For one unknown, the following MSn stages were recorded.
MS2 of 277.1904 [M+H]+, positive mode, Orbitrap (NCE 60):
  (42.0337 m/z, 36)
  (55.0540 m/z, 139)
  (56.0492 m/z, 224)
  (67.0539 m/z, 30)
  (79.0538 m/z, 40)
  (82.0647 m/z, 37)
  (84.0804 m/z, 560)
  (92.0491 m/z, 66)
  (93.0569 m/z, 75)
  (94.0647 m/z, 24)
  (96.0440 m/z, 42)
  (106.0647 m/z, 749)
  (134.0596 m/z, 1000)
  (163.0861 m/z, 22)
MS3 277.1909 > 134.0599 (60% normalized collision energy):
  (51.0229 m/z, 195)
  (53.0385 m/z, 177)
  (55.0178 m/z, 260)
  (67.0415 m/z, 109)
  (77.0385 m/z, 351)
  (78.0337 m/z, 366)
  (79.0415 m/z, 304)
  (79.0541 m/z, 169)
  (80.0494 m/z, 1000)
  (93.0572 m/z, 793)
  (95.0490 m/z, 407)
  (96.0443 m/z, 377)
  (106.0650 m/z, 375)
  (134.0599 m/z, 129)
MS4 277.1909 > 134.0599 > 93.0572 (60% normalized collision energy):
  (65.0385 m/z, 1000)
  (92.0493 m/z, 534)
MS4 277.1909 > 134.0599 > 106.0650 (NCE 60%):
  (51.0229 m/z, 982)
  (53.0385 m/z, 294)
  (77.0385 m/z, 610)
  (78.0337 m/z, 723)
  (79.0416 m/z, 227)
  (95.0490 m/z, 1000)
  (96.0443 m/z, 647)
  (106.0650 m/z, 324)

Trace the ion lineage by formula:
C16H25N2O2+ -(C8H17NO)-> C8H8NO+ -(C2HO)-> C6H7N+
C16H25N2O2+ -(C8H17NO)-> C8H8NO+ -(CO)-> C7H8N+
FORMULA	C16H24N2O2
SMILES	CC(C)OC1CCN(C(=O)CCc2cccnc2)CC1
